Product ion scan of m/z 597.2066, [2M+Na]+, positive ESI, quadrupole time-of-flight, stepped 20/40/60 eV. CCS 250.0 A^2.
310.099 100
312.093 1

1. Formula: C15H17N3OS
